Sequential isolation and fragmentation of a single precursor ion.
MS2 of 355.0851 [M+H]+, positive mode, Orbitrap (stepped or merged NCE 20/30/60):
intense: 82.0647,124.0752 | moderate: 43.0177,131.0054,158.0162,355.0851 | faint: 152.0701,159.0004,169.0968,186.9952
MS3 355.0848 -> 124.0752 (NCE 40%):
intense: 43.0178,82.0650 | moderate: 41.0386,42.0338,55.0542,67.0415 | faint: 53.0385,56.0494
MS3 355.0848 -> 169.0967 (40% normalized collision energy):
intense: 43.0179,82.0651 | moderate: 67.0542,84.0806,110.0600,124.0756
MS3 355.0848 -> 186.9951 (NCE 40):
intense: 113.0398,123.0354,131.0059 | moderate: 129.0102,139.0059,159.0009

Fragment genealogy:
C16H17ClFN2O4+ -(C9H7ClFNO3)-> C7H10NO+
C16H17ClFN2O4+ -(C8H4ClFO2)-> C8H13N2O2+
C16H17ClFN2O4+ -(C8H12N2O2)-> C8H5ClFO2+
{"formula": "C16H16ClFN2O4", "smiles": "Cc1noc(C)c1C(C)C(=O)NC(C(=O)O)c1ccc(Cl)c(F)c1"}
